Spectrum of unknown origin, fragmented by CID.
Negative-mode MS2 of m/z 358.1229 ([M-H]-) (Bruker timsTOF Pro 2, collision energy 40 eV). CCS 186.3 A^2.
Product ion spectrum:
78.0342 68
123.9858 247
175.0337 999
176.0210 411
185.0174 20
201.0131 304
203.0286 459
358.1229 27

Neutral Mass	359.1304
Precursor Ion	C18H20N3O3S-
Fragments	203.0286 C10H7N2OS-; 201.0131 C10H5N2OS-; 175.0337 C9H7N2S-; 123.9858 C5H2NOS-; 78.0342 C5H4N-
Formula	C18H21N3O3S
Rdbe	10
Groups	amide, pyridine, thiophene
Smiles	CC1(C)CC(NC(=O)c2sccc2NC(=O)c2ccncc2)CCO1
